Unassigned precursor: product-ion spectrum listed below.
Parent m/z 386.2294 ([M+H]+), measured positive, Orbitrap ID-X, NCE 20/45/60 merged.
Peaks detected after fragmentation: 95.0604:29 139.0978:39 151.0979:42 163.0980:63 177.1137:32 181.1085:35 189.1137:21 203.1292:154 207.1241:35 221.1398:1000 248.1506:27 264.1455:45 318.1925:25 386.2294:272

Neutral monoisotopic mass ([M+H]+): 386.2294 - 1.0073 = 385.2221 Da
Of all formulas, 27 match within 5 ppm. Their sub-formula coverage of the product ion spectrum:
C19H35N3OS2 -0.1 ppm, 77%
C16H31ClF3N5 +0.3 ppm, 75%
C19H27N7O2 -1.3 ppm, 100%
C16H28FN7O3 -4.3 ppm, 98%
Fragment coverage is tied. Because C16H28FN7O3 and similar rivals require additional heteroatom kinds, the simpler C19H27N7O2 is chosen (-1.3 ppm; RDBE 10).
Peak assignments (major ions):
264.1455 C12H18N5O2+, loss of C7H10N2
221.1398 C11H17N4O+, loss of C8H11N3O
203.1292 C11H15N4+, loss of C8H13N3O2
163.0980 C8H11N4+, loss of C11H17N3O2
151.0979 C7H11N4+, loss of C12H17N3O2
Bond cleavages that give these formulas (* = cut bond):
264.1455 *C(=O)NCC1CC(O)CN1c1cc(N(C)C)ncn1
221.1398 *CC1CC(O)CN1c1cc(N(C)C)ncn1
203.1292 *CC1CC(*)CN1c1cc(N(C)C)ncn1
151.0979 *CN(*)c1cc(N(C)C)ncn1
So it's CN(C)c1cc(N2CC(O)CC2CNC(=O)C2CC(n3ccnc3)C2)ncn1, which fits C19H27N7O2.
